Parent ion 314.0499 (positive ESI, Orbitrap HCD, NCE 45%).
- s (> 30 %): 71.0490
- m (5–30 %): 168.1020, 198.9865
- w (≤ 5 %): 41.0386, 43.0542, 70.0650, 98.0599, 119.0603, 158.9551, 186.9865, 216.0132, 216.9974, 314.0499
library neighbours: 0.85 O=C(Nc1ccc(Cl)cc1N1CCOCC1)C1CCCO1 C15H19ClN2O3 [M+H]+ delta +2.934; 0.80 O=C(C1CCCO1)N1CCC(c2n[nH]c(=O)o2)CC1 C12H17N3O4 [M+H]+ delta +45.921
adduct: [M+H]+
neutral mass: 313.0426
formula: C12H16BrN3O2
fragments: 198.9865 C7H8BrN2+, 168.1020 C9H14NO2+, 71.0490 C4H7O+, 43.0542 C3H7+, 41.0386 C3H5+
smiles: O=C(C1CCCO1)N1CC(Cn2cc(Br)cn2)C1
